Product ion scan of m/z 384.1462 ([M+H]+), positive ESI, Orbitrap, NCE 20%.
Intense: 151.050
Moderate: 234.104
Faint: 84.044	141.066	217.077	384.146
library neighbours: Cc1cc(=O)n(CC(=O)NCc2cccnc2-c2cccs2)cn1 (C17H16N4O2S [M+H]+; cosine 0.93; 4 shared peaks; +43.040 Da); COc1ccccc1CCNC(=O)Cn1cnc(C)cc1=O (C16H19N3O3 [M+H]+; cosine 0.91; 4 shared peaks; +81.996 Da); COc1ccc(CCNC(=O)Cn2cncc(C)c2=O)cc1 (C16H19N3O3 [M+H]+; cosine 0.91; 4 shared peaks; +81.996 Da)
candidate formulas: C19H26FNO2S2 (+0.1 ppm), C14H19ClFN9O (+1.1 ppm), C9H24F3N7O2S2 (+1.1 ppm), C19H18FN5O3 (-1.2 ppm); 48 CHNOPSFCl formulas within 5 ppm
formula: C19H18FN5O3
fragments: 234.104 C12H13FN3O+; 217.077 C12H10FN2O+; 151.050 C7H7N2O2+
smiles: Cc1cc(=O)n(CC(=O)NCCn2nc(-c3ccc(F)cc3)ccc2=O)cn1
